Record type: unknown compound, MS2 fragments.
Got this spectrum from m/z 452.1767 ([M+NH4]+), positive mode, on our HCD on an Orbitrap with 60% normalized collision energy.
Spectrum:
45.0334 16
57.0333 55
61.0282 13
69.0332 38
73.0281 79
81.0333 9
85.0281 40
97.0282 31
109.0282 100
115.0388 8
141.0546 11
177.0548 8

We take [M+NH4]+, so the intact neutral weighs 452.1767 - 18.0338 = 434.1429 Da.
114 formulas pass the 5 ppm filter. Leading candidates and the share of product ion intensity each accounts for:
C14H23ClN8O6 -0.1 ppm, 100%
C13H23N8O7P +0.3 ppm, 100%
C18H26O12 +1.0 ppm, 98%
Candidate C18H26O12 preferred (+1.0 ppm, RDBE 6); candidates such as C14H23ClN8O6 achieve the same coverage only with more heteroatom kinds.
What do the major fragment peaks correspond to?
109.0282 C6H5O2+, loss of C12H25NO10
85.0281 C4H5O2+, loss of C14H25NO10
73.0281 C3H5O2+, loss of C15H25NO10
69.0332 C4H5O+, loss of C14H25NO11
57.0333 C3H5O+, loss of C15H25NO11
Substructure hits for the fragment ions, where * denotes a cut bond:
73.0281 *CC(O)C(*)O
Family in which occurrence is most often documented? Asteraceae
The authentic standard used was 2-(4-Hydroxy-3-methoxyphenoxy)-6-[(3,4,5-trihydroxyoxan-2-yl)oxymethyl]oxane-3,4,5-triol, C18H26O12, SMILES COc1cc(OC2OC(COC3OCC(O)C(O)C3O)C(O)C(O)C2O)ccc1O.
